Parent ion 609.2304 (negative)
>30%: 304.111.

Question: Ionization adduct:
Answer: [2M-H]-
Question: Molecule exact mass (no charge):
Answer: 305.1176
Question: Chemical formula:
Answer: C15H16FN3O3
Question: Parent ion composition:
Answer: C30H31F2N6O6-
Question: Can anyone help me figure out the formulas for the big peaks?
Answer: 304.111 C15H15FN3O3-
Question: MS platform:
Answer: Bruker timsTOF Pro 2
Question: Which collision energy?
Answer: 20 eV
Question: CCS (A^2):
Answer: 286.5
